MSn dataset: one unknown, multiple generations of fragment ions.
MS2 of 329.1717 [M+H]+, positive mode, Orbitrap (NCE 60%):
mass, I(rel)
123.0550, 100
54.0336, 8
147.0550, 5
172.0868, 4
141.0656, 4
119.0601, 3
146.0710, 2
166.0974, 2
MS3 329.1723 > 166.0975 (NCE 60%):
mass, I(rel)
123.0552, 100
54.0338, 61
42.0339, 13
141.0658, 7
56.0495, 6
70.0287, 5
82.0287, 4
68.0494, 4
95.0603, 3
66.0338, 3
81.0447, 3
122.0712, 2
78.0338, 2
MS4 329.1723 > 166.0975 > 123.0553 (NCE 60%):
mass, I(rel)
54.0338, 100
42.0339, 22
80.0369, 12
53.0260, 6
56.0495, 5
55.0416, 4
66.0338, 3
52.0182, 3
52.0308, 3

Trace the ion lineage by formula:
C16H21N6O2+ -(C8H9N3O)-> C8H12N3O+ -(C2H5N)-> C6H7N2O+
- Assigned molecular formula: C16H20N6O2
- In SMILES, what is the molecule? Cc1cc(C(=O)N2CCN(c3ncccc3C(N)=O)CC2)n(C)n1
